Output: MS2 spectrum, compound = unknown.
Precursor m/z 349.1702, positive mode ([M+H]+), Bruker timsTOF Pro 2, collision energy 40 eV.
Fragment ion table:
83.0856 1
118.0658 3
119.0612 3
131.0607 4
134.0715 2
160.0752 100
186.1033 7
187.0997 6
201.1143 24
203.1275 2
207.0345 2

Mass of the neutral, [M+H]+ basis: 349.1702 - 1.0073 = 348.1629 Da
Of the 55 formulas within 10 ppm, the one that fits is C17H24N4O2S (+2.7 ppm, RDBE 8).
Annotated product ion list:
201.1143 C11H13N4+, loss of C6H12O2S
186.1033 C11H12N3+, loss of C6H13NO2S
Each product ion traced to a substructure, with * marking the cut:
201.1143 *Nc1ccccc1-c1nncn1C(C)C
186.1033 *c1ccccc1-c1nncn1C(C)C
We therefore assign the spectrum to CC(C)n1cnnc1-c1ccccc1NS(=O)(=O)CC1CCCC1, a compound of formula C17H24N4O2S.
